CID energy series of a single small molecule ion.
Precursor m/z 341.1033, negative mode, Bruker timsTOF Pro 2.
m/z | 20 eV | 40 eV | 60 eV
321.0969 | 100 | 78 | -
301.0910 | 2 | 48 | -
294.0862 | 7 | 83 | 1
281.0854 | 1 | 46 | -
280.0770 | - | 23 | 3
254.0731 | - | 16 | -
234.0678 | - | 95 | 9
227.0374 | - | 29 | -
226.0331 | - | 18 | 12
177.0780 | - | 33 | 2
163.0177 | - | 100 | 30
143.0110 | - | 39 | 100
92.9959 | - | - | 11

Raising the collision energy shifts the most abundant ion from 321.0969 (C15H12F3N4O-) to 143.0110 (C7H2F3-).
1. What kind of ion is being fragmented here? [M-H]-
2. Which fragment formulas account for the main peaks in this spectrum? 321.0969 C15H12F3N4O-; 301.0910 C15H11F2N4O-; 294.0862 C14H11F3N3O-; 281.0854 C15H10FN4O-; 254.0731 C14H9FN3O-; 234.0678 C14H8N3O-; 177.0780 C8H9N4O-; 163.0177 C7H3F4-
3. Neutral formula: C15H14F4N4O
4. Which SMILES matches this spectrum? O=C(c1cccc(C(F)(F)F)c1F)N1CCCCC1c1nc[nH]n1
